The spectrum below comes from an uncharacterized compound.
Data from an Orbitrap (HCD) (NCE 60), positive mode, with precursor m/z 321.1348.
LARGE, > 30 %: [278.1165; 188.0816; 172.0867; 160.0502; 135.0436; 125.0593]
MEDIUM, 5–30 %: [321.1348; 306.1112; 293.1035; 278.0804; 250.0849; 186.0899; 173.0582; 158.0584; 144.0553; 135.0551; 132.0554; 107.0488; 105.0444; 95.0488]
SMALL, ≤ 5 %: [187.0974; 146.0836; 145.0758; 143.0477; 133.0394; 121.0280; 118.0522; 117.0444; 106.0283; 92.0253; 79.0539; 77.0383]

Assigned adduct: [M+H]+. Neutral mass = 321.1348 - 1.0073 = 320.1275 Da.
Note: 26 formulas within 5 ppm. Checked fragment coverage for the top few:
C9H18FN8O2P +0.3 ppm, 76%
C18H16N4O2 +0.6 ppm, 98%
C12H21ClF4N2O -1.0 ppm, 67%
C15H17FN4O3 -3.0 ppm, 96%
C18H16N4O2 accounts for the largest share of fragment intensity and is selected (+0.6 ppm, RDBE 13).
Formulas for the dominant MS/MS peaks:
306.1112 C17H14N4O2+, loss of a methyl radical (CH3)
293.1035 C16H13N4O2+, loss of ethylene (C2H4)
278.0804 C15H10N4O2+, loss of C3H7
186.0899 C10H10N4+, loss of C8H7O2
135.0551 C7H7N2O+, loss of C11H10N2O
107.0488 C7H7O+, loss of C11H10N4O
95.0488 C6H7O+, loss of C12H10N4O
Which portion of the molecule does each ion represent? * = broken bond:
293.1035 *n1cnc2ccc(-c3noc(-c4cccc(OC)c4)n3)cc21
278.0804 *Oc1cccc(-c2nc(-c3ccc4ncn(*)c4c3)no2)c1
107.0488 *c1cccc(OC)c1
95.0488 *Oc1cccc(*)c1
Hit: 1-ETHYL-6-[5-(3-METHOXYPHENYL)-1,2,4-OXADIAZOL-3-YL]-1H-1,3-BENZODIAZOLE, C18H16N4O2, c1(-c2nc(-c3ccc4ncn(CC)c4c3)no2)cccc(OC)c1
